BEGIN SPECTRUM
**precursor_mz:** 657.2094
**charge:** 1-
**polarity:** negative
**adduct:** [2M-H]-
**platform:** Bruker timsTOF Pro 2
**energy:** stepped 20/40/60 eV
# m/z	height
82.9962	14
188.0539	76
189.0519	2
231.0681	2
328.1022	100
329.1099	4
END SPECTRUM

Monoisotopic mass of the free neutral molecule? 329.1086
Neutral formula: C18H19NO3S
Give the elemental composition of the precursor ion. C36H37N2O6S2-
Functional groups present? carboxylic acid; amide; benzene ring; thiophene
Structural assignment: O=C(O)C1CCC(C(=O)N(Cc2ccsc2)c2ccccc2)C1
